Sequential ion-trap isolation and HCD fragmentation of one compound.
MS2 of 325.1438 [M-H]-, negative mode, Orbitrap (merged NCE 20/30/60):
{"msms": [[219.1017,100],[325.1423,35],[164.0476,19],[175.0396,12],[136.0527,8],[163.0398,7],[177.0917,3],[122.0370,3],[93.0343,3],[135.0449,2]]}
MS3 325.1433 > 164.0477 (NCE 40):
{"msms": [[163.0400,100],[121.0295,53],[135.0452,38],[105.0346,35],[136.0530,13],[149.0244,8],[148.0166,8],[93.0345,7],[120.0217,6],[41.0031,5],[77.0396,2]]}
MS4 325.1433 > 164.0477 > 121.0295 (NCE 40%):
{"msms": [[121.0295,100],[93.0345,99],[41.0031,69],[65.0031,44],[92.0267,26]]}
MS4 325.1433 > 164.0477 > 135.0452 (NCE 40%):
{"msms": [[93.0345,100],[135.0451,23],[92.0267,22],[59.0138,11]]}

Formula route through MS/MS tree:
C20H21O4- -(C11H13O)-> C9H8O3- -(C2H3O)-> C7H5O2-
C20H21O4- -(C11H13O)-> C9H8O3- -(CHO)-> C8H7O2-
1. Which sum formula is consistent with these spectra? C20H22O4
2. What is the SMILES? CC(C)=CCc1c(O)ccc(C(=O)CCc2ccc(O)cc2)c1O
